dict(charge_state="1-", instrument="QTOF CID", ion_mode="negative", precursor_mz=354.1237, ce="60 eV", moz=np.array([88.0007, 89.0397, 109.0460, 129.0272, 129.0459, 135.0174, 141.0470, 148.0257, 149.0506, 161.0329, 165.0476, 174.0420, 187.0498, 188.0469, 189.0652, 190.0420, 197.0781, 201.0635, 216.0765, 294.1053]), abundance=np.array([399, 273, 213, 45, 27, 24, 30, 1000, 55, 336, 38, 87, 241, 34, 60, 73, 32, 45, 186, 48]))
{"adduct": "[M-H]-", "neutral_mass": "355.1308", "candidate_formulas": "C13H23ClFN3O5 (-0.1 ppm), C17H17F4N3O (+0.6 ppm), C12H23F2N5OS2 (-0.7 ppm), C14H21N5O4S (-1.3 ppm); 72 CHNOPSFCl formulas within 10 ppm", "formula": "C17H17F4N3O", "smiles": "Cc1ccc(F)c(C(=O)N2CCCC(c3ncc(C(F)(F)F)[nH]3)C2)c1"}
